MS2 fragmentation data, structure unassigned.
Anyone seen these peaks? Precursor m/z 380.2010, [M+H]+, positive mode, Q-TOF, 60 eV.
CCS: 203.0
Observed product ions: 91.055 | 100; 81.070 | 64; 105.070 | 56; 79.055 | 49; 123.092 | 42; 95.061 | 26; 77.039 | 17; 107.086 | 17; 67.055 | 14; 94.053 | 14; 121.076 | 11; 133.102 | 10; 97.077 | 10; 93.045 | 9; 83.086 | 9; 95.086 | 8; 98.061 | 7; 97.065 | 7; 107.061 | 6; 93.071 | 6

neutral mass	379.1930
precursor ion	C19H30N3O3S+
fragments	105.070 C8H9+; 91.055 C7H7+; 81.070 C6H9+
formula	C19H29N3O3S
rdbe	7
groups	amide, pyrazole
smiles	CCn1cc(C2CS(=O)(=O)CCN2C(=O)C2CC2C2CCCCC2)cn1
name	4-(2-cyclohexylcyclopropanecarbonyl)-3-(1-ethyl-1H-pyrazol-4-yl)-1lambda6-thiomorpholine-1,1-dione
